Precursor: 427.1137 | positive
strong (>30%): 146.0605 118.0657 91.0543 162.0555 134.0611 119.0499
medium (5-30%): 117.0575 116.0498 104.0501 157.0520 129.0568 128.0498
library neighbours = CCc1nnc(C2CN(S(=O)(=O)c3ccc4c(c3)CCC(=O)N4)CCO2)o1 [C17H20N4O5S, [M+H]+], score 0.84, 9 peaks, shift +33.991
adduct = [M+H]+
formula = C19H20F2N2O5S
precursor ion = C19H21F2N2O5S+
fragments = 162.0555 C9H8NO2+, 146.0605 C9H8NO+, 91.0543 C7H7+
groups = lactam, methoxy, sulfonamide, benzene ring
smiles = COc1cc(CCNS(=O)(=O)c2ccc3c(c2)CCC(=O)N3)ccc1OC(F)F
instrument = Bruker timsTOF Pro 2
collision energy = 60 eV
ccs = 185.6
